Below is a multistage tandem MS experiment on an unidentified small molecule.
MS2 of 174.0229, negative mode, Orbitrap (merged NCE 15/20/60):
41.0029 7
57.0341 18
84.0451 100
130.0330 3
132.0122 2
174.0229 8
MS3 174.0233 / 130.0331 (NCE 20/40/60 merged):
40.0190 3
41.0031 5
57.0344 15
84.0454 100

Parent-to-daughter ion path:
C6H8NO3S-, minus CO2 gives C5H8NOS-
Adduct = [M-H]-
Formula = C6H9NO3S
Smiles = CC(=O)N1CSCC1C(=O)O
Name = 3-acetylthiazolidine-4-carboxylic acid
